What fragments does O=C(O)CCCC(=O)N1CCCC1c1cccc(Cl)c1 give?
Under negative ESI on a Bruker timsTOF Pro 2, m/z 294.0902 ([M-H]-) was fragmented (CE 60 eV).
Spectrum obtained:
large (above 30% of base peak)	110.062 [C6H8NO-],150.997 [C8H4ClO-],69.035 [C4H5O-],194.038 [C10H9ClNO-],116.050 [C8H6N-],71.015 [C3H3O2-]
medium (5-30%)	85.066,176.027 [C10H7ClN-],92.053,144.044 [C9H6NO-],138.092 [C8H12NO-],113.023 [C5H5O3-],133.066,108.045 [C6H6NO-]
small (below 5%)	111.002 [C6H4Cl-],152.027 [C8H7ClN-]
